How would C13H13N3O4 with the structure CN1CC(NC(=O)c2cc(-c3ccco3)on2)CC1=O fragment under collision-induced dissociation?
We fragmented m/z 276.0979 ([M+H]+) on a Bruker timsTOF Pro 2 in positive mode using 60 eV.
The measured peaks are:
  peak_mz       int assignment
  98.0607       100   C5H8NO+
  95.0138         6   C5H3O2+
  70.0659         9    C4H8N+
